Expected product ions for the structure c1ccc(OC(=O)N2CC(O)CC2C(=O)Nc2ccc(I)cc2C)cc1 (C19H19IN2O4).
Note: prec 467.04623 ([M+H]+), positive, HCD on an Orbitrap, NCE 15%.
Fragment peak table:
peak_mz,I,ion
86.05991,3,C4H8NO+
206.08128,100,C11H12NO3+
234.07614,14,C12H12NO4+
373.00455,11,C13H14IN2O3+
